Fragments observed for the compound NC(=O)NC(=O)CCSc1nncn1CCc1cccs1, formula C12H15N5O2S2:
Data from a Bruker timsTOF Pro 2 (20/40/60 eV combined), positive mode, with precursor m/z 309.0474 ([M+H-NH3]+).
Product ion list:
strong (>30%): 111.0265
medium (5-30%): 156.0222 102.0119 77.0384
weak (<5%): 212.0348 212.0292 199.0287 113.0210 85.0104 78.0459 67.0549
Ion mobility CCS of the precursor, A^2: 160.6
